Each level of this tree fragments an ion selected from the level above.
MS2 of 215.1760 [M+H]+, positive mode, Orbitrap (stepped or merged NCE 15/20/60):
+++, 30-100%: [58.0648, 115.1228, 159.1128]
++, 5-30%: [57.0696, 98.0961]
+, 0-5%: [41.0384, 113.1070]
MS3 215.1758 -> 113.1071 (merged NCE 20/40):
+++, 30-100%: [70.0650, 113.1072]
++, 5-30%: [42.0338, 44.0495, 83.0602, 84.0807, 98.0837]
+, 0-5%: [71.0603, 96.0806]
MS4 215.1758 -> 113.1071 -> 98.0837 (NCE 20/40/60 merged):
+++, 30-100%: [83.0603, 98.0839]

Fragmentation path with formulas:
C11H23N2O2+ -(C5H10O2)-> C6H13N2+ -(CH3)-> C5H10N2+
Q: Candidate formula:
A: C11H22N2O2
Q: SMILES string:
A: C1(C)CN(C(=O)OC(C)(C)C)C(C)CN1
